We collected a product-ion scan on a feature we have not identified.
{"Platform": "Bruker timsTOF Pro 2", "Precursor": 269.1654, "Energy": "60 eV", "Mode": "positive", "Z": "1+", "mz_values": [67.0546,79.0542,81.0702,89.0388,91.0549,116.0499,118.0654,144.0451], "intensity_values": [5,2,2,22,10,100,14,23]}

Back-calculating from [M+H]+, 269.1654 - 1.0073 yields a neutral mass of 268.1581 Da.
10 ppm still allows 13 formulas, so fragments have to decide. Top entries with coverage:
C17H20N2O +2.1 ppm, 100%
C7H18F2N8O +3.6 ppm, 67%
C10H17FN8 +7.8 ppm, 100%
C10H17FN8 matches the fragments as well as C17H20N2O; still, the formula is C17H20N2O (+2.1 ppm, RDBE 9).
Observed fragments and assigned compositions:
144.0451 C9H6NO+, loss of C8H15N
118.0654 C8H8N+, loss of C9H13NO
116.0499 C8H6N+, loss of C9H15NO
91.0549 C7H7+, loss of C10H14N2O
67.0546 C5H7+, loss of C12H14N2O
Structure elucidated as O=C(NC1CC12CCCCC2)c1ccc2cc[nH]c2c1; its formula is C17H20N2O.
